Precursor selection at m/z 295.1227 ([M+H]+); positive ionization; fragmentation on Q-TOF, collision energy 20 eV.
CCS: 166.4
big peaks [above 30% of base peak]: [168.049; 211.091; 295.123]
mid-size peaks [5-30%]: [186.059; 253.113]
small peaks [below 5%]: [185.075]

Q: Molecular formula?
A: C13H18N4O2S
Q: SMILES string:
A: s1cc(C(=O)N(C)Cc2noc(C)n2)nc1CC(C)C
Q: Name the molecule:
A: N-methyl-N-[(5-methyl-1,2,4-oxadiazol-3-yl)methyl]-2-(2-methylpropyl)-1,3-thiazole-4-carboxamide
